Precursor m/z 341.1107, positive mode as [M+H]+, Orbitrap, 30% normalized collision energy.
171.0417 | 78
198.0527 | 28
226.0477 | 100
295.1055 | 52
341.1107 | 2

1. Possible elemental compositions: C16H15F3N2O3 (-0.2 ppm), C10H17FN4O8 (+1.1 ppm), C11H21FN4O3S2 (-1.4 ppm), C12H19F6O2P (+2.2 ppm), C18H19ClF2O2 (-2.2 ppm); 45 CHNOPSFCl formulas within 5 ppm
2. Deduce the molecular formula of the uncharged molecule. C16H15F3N2O3
3. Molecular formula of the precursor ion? C16H16F3N2O3+
4. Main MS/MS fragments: 295.1055 C15H14F3N2O+, 226.0477 C11H7F3NO+, 198.0527 C10H7F3N+
5. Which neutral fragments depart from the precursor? CH2O2 (formic acid (or H2O + CO)) to 295.1055
6. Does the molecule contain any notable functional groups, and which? carboxylic acid; tertiary amine; benzene ring; pyrrolidine; trifluoromethyl
7. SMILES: O=C(O)C1CCCN1Cc1coc(-c2ccccc2C(F)(F)F)n1
